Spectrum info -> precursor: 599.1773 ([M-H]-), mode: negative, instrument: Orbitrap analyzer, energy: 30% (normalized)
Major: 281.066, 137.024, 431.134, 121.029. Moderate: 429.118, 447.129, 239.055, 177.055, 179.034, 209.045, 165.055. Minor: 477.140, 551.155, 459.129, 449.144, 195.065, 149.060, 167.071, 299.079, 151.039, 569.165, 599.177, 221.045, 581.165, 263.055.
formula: C30H32O13
fragments: 431.134 C22H23O9-; 281.066 C13H13O7-; 137.024 C7H5O3-
class: Lipids and lipid-like molecules > Prenol lipids
np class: Terpenoids; Monoterpenoids; Pinane monoterpenoids
name: mudanpioside C
smiles: CC12CC3(O)OC(O1)C1(COC(=O)c4ccccc4)C3CC21OC1OC(COC(=O)c2ccc(O)cc2)C(O)C(O)C1O
reported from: Paeonia suffruticosa, Paeonia lactiflora
